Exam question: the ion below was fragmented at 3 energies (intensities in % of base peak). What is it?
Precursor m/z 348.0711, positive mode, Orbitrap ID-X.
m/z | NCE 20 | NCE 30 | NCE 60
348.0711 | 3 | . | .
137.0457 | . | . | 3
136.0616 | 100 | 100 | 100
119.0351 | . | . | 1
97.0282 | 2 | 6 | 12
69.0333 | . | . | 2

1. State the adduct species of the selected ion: [M+H]+
2. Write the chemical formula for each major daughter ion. 136.0616 C5H6N5+, 97.0282 C5H5O2+
3. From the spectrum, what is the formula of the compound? C10H14N5O7P
4. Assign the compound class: Purine ribonucleotides
5. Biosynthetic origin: Carbohydrates; Nucleosides
6. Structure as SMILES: Nc1ncnc2c1ncn2C1OC(COP(=O)(O)O)C(O)C1O
7. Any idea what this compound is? 5'-adenylic acid
8. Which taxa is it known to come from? Homo sapiens, Caenorhabditis elegans, Phaseolus vulgaris and others
